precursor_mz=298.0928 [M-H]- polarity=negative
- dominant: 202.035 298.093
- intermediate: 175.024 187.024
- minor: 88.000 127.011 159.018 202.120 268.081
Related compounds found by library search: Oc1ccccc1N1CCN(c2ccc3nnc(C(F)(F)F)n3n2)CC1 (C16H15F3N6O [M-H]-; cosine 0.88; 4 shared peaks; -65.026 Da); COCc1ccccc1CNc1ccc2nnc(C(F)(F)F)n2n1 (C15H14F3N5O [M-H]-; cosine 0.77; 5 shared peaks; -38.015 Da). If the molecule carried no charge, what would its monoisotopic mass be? 299.0994. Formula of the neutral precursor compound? C12H12F3N5O. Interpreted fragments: 202.035 C6H3F3N5-; 187.024 C6H2F3N4-. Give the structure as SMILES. OCC1C=CC(Nc2ccc3nnc(C(F)(F)F)n3n2)C1. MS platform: Bruker timsTOF Pro 2. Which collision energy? stepped 20/40/60 eV. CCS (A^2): 160.3.
